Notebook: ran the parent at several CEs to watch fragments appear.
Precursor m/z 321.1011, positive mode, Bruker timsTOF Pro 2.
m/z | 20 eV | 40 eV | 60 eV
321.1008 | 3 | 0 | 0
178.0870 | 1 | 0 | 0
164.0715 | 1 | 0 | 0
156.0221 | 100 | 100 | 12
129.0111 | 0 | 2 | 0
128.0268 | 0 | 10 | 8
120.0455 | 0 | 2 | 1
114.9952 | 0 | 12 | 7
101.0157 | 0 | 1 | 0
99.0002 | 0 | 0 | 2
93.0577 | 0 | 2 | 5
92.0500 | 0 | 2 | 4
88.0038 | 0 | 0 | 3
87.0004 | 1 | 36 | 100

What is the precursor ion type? [M+H]+
Give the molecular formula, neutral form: C16H17ClN2O3
Structure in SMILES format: COc1ncc(CN2CC(CO)Oc3ccccc32)cc1Cl
